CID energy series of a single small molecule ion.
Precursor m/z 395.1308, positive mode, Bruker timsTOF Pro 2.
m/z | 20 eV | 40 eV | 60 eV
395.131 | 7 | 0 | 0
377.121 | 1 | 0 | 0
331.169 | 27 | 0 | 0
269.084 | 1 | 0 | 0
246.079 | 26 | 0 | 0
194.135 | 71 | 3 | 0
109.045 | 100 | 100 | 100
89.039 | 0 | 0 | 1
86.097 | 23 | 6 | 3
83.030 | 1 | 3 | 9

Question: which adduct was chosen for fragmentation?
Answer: [M+H]+
Question: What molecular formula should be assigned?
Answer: C16H19FN6O3S
Question: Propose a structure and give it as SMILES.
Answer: O=S(=O)(Cc1ccc(F)cc1)NC(c1nc(-c2nnc[nH]2)no1)C(C)(C)C
